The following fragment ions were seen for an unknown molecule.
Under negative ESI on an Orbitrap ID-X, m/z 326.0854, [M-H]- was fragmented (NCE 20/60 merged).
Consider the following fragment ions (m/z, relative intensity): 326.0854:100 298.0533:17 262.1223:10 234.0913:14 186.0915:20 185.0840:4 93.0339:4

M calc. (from [M-H]-): 326.0854 + 1.0073 = 327.0927 Da
Accurate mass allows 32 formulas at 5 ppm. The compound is C18H17NO3S (-0.7 ppm, 11 rings plus double bonds).
Assigned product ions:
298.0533 C16H12NO3S-, loss of ethylene (C2H4)
186.0915 C12H12NO-, loss of C6H4O2S
185.0840 C12H11NO-, loss of C6H5O2S
These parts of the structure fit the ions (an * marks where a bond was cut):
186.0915 *Nc1ccc2oc3c(c2c1)CCCC3
185.0840 *Nc1ccc2oc3c(c2c1)CCCC3
Structure: c1cc(NS(=O)(=O)c2ccccc2)cc2c3c(oc12)CCCC3 (C18H17NO3S).
